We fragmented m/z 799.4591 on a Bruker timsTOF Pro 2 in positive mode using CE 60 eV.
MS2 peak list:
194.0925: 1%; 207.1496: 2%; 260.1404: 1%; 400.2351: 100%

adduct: [2M+H]+
formula: C21H29N5O3
fragments: 400.2351 C21H30N5O3+
smiles: O=C(NC1CCC(N2CCN3C(=O)CCC3C2)C1)c1cc(O)nc2c1CCCN2
